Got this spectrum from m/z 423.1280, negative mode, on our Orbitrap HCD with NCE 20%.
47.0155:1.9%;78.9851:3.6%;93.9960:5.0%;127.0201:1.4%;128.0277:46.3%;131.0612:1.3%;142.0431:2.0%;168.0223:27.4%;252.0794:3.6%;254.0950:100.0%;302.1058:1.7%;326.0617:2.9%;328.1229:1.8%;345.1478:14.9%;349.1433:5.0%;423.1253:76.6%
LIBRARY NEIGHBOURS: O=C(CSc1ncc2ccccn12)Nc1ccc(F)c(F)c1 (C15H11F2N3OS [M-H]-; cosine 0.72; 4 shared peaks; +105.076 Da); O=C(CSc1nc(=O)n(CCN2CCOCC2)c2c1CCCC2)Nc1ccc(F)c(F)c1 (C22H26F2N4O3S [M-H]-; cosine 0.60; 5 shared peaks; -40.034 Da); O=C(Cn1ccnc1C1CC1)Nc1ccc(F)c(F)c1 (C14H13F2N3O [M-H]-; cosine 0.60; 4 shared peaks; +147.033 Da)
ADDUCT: [M-H]-
FORMULA: C17H24N6O3S2
SMILES: Cc1nnc(SCC(=O)Nc2ccccc2N2CCN(S(C)(=O)=O)CC2)n1C
NAME: 2-[(4,5-dimethyl-4H-1,2,4-triazol-3-yl)sulfanyl]-N-{2-[4-(methylsulfonyl)-1-piperazinyl]phenyl}acetamide
